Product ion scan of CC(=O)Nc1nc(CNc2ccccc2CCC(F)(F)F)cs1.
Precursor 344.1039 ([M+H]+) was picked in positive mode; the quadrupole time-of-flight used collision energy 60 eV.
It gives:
• 143.0737 → 4
• 142.0655 → 4
• 115.0129 → 5
• 113.0173 → 100 C4H5N2S+
• 86.0063 → 17 C3H4NS+
• 70.9953 → 26
• 69.0449 → 8
